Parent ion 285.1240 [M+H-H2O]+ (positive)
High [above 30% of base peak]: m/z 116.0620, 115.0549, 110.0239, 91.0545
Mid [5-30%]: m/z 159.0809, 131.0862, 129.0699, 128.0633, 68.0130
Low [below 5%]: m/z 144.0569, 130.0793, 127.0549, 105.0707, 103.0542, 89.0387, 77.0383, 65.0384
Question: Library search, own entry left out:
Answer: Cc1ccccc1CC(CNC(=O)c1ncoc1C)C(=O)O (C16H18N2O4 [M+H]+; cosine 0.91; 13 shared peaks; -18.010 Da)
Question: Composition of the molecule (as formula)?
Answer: C16H18N2O4
Question: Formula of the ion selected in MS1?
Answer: C16H17N2O3+
Question: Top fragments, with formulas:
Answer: 131.0862 C10H11+, 116.0620 C9H8+, 115.0549 C9H7+, 110.0239 C5H4NO2+, 91.0545 C7H7+
Question: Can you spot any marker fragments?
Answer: 91.0545 = benzyl/tropylium
Question: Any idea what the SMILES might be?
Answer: Cc1cccc(CC(CNC(=O)c2ncoc2C)C(=O)O)c1
Question: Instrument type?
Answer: Bruker timsTOF Pro 2
Question: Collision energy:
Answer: 60 eV
Question: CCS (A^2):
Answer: 164.1
